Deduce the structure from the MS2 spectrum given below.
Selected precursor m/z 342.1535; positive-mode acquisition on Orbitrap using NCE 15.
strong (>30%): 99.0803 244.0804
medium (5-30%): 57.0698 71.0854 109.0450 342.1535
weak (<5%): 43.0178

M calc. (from [M+H]+): 342.1535 - 1.0073 = 341.1462 Da
22 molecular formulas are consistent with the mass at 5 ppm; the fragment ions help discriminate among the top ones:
C15H18F3N5O -0.4 ppm, 100%
C17H24FNO3S +0.4 ppm, 100%
C11H25FN5O2PS +3.4 ppm, 100%
C10H21F2N7O2S +4.9 ppm, 100%
The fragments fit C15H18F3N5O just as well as C17H24FNO3S, but the true formula is C17H24FNO3S (+0.4 ppm, RDBE 6).
My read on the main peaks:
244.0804 C11H15FNO2S+, loss of C6H10O
109.0450 C7H6F+, loss of C10H19NO3S; fluorobenzyl
99.0803 C6H11O+, loss of C11H14FNO2S
71.0854 C5H11+, loss of C12H14FNO3S
57.0698 C4H9+, loss of C13H16FNO3S; butyl cation
Annotation: CC(C)(C)CC(=O)N(Cc1ccccc1F)C1CCS(=O)(=O)C1, C17H24FNO3S
